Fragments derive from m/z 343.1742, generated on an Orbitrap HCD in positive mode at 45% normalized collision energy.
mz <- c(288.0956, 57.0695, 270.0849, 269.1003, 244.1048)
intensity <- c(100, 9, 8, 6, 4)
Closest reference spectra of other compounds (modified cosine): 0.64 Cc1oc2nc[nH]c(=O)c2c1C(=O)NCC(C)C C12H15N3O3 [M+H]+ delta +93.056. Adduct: [M+H]+. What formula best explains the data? C16H21F3N4O. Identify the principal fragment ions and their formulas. 270.0849 C12H11F3N3O+; 269.1003 C12H12F3N4+; 57.0695 C4H9+. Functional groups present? amide; pyrazole; pyrimidine; trifluoromethyl. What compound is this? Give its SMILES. CC(C)CNC(=O)c1cc2nc(C(C)(C)C)cc(C(F)(F)F)n2n1.
